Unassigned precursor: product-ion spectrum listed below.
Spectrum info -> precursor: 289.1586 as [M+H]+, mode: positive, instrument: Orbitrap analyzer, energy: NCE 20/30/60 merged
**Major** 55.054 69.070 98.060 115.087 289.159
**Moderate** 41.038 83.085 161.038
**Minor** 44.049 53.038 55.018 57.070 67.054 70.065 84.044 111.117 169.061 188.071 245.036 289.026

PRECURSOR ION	C13H25N2O3S+
FRAGMENTS	161.038 C5H9N2O2S+, 115.087 C5H11N2O+, 111.117 C8H15+, 98.060 C5H8NO+, 83.085 C6H11+, 69.070 C5H9+, 55.054 C4H7+, 41.038 C3H5+
FORMULA	C13H24N2O3S
RDBE	3
GROUPS	lactam; sulfonamide
SMILES	O=C1CC(CNS(=O)(=O)CCC2CCCCC2)CN1
